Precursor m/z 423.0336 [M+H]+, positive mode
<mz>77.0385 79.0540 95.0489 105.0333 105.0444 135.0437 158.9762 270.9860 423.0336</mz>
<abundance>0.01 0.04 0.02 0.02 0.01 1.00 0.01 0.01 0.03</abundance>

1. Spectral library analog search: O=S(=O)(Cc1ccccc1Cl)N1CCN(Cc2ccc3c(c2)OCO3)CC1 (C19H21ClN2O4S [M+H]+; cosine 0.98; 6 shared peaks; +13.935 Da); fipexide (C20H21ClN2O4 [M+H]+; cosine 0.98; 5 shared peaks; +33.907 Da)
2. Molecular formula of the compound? C19H16Cl2N2O3S
3. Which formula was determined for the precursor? C19H17Cl2N2O3S+
4. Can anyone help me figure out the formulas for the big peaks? 135.0437 C8H7O2+, 79.0540 C6H7+
5. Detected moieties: alcohol, thioether, benzene ring, imidazole, aryl chloride
6. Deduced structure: c1(CSc2ncc(CO)n2Cc2ccc3c(c2)OCO3)ccc(Cl)cc1Cl
7. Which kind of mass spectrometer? Orbitrap ID-X
8. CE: NCE 20/30/60 merged
